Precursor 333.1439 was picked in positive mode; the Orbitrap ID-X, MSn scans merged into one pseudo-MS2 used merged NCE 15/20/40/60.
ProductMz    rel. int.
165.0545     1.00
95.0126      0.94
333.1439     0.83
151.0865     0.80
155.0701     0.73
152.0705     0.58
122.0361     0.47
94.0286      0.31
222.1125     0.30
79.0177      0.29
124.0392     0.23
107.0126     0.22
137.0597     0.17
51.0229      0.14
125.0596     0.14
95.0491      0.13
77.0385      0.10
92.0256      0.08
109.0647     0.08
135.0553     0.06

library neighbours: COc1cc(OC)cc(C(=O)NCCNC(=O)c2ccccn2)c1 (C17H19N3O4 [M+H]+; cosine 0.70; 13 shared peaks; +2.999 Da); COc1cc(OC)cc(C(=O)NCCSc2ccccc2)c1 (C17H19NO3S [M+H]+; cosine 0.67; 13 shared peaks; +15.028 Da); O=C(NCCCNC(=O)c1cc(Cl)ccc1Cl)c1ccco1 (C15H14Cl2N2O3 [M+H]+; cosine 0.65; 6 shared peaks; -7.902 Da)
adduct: [M+H]+
neutral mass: 332.1372
candidate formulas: C17H20N2O5 (-1.8 ppm), C13H16F4N6 (-1.9 ppm), C18H21FN2OS (+2.3 ppm), C10H20N8O3S (-3.9 ppm), C11H26Cl2N4O3 (-4.7 ppm); 28 CHNOPSFCl formulas within 5 ppm
formula: C17H20N2O5
fragments: 165.0545 C9H9O3+; 152.0705 C8H10NO2+; 151.0865 C8H11N2O+; 122.0361 C7H6O2+; 95.0126 C5H3O2+
smiles: COc1cc(OC)cc(C(=O)NCCCNC(=O)c2ccco2)c1
name: N-{3-[(3,5-dimethoxybenzoyl)amino]propyl}-2-furamide
